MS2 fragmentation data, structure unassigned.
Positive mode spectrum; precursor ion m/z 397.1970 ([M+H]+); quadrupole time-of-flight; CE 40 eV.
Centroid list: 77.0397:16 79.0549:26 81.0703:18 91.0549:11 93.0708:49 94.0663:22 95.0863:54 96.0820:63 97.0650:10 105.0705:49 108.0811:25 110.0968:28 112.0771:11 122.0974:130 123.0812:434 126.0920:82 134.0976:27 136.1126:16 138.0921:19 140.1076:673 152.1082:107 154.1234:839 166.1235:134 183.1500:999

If [M+H]+ is correct, the neutral compound is 397.1970 - 1.0073 = 396.1897 Da.
Formula: C18H23F3N6O, +3.0 ppm, RDBE 9 (one of 89 candidates at 10 ppm).
Major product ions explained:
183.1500 C10H19N2O+, loss of C8H5F3N4
166.1235 C10H16NO+, loss of C8H8F3N5
154.1234 C9H16NO+, loss of C9H8F3N5
152.1082 C9H14NO+, loss of C9H10F3N5
140.1076 C8H14NO+, loss of C10H10F3N5
126.0920 C7H12NO+, loss of C11H12F3N5
123.0812 C8H11O+, loss of C10H13F3N6
Spectrum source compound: NCC1CN(Cc2nnnn2-c2ccc(C(F)(F)F)cc2)CC12CCOCC2, C18H23F3N6O.
